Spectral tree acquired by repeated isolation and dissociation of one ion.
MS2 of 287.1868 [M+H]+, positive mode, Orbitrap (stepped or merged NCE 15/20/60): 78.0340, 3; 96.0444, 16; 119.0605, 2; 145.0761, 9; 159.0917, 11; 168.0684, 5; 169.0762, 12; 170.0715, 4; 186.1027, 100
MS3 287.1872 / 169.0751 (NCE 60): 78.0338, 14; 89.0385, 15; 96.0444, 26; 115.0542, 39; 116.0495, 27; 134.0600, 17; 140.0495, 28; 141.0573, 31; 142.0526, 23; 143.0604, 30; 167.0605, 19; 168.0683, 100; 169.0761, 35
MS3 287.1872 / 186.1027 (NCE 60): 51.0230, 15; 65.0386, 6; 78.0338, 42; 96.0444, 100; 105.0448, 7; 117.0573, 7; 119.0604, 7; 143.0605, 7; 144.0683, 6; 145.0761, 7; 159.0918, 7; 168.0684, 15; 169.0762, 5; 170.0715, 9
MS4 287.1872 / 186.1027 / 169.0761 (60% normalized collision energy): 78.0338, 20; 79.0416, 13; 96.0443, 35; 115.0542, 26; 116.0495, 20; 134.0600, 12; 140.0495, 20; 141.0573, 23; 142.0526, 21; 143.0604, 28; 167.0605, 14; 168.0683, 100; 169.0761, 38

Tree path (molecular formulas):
C16H23N4O+, minus C5H14N2O gives C11H9N2+
C16H23N4O+, minus C5H11NO gives C11H12N3+, minus H3N gives C11H9N2+
Question: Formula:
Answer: C16H22N4O
Question: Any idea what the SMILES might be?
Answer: Cc1nn(-c2ccccn2)c(C)c1CNCC1CCCO1
